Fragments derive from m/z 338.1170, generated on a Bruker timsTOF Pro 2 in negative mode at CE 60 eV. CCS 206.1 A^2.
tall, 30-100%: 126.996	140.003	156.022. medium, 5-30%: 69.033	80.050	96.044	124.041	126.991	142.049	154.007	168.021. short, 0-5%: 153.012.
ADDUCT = [M-H]-
NEUTRAL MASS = 339.1237
CANDIDATE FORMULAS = C17H22ClNO4 (+1.6 ppm), C15H18F5NO2 (-4.4 ppm), C10H19ClFN7O3 (+6.1 ppm), C14H26ClNO4S (-8.3 ppm); 58 CHNOPSFCl formulas within 10 ppm
FORMULA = C17H22ClNO4
RDBE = 7
SMILES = O=C(O)C1(O)CCN(Cc2cc(Cl)ccc2OCC2CC2)CC1
